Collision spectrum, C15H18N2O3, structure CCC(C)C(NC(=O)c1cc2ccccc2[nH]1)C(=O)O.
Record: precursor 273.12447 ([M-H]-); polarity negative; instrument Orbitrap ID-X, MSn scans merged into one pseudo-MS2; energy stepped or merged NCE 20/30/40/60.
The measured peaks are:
- s, above 30% of base peak: 229.13337 / 116.05002
- m, 5-30%: 273.12228
